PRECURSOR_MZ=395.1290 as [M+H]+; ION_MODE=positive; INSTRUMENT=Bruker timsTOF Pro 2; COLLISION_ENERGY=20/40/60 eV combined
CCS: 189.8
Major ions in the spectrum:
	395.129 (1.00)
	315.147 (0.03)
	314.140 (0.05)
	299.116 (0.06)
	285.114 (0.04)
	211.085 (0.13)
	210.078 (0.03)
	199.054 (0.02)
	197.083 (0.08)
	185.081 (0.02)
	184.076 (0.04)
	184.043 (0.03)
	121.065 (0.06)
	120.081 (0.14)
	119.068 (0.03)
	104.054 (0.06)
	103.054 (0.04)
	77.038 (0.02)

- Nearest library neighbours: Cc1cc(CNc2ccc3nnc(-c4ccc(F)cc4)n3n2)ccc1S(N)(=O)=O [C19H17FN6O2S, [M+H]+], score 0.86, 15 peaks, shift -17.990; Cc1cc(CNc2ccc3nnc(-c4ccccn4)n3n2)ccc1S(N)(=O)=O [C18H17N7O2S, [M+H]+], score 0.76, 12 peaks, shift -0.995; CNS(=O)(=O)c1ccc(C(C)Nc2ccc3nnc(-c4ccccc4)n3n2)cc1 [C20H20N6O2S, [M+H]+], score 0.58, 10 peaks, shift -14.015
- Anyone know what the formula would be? C19H18N6O2S
- Interpreted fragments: 299.116 C18H13N5+, 197.083 C11H9N4+, 120.081 C8H10N+
- Annotation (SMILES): Cc1cc(S(N)(=O)=O)ccc1CNc1ccc2nnc(-c3ccccc3)n2n1
